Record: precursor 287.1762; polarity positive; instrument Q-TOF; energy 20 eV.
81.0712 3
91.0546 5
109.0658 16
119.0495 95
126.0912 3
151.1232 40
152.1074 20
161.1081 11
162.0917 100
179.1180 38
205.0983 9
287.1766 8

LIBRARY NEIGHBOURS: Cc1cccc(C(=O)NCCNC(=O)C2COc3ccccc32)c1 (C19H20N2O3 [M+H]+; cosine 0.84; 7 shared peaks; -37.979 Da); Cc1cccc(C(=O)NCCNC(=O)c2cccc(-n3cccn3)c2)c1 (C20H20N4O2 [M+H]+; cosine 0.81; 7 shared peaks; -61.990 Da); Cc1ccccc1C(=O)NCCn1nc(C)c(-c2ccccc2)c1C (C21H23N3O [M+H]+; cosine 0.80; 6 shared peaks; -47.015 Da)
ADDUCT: [M+H-H2O]+
CANDIDATE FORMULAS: C10H24N8OS (+0.4 ppm), C17H24N2O3 (+2.6 ppm), C15H29O4P (-2.8 ppm), C16H29ClO3 (-3.4 ppm), C17H24F4 (-6.3 ppm); 15 CHNOPSFCl formulas within 10 ppm
FORMULA: C17H24N2O3
PRECURSOR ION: C17H23N2O2+
SMILES: Cc1cccc(C(=O)NCCNC(=O)CC2(O)CCCC2)c1
